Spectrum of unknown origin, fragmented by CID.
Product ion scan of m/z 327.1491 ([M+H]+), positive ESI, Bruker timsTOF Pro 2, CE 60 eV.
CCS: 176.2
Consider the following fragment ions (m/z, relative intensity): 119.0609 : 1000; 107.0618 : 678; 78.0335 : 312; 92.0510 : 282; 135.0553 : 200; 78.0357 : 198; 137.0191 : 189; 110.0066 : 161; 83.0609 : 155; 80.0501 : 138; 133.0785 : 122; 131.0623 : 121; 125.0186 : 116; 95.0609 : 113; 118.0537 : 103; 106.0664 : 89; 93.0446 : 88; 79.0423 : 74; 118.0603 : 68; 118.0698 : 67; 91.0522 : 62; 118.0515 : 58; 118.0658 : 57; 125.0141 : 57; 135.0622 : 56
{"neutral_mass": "326.1413", "precursor_ion": "C14H23N4O3S+", "fragments": "125.0186 C5H5N2S+, 119.0609 C7H7N2+, 107.0618 C6H7N2+, 95.0609 C5H7N2+, 92.0510 C6H6N+, 83.0609 C4H7N2+, 80.0501 C5H6N+, 78.0335 C5H4N+", "formula": "C14H22N4O3S", "rdbe": "6", "groups": "amide, sulfonamide, pyridine, piperazine", "name": "2-[4-(2,2-dimethylpropanoyl)piperazin-1-yl]pyridine-3-sulfonamide", "smiles": "CC(C)(C)C(=O)N1CCN(c2ncccc2S(N)(=O)=O)CC1"}
